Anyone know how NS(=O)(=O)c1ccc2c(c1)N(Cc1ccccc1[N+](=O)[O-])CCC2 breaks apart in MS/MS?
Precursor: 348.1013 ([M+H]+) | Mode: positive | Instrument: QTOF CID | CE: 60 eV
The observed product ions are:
+++ (>30%): 117.058; 130.066; 131.073; 132.081; 211.054 | ++ (5-30%): 78.047; 129.058; 147.092 | + (<5%): 77.039; 103.055; 105.071; 115.055
